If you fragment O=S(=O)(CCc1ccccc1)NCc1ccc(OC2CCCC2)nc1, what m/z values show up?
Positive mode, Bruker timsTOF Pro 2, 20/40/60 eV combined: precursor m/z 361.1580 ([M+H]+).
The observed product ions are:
95.0374:9 105.0708:5 108.0451:22 123.0561:11 124.0634:5 125.0717:6 293.0974:100
Ion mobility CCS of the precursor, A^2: 191.2
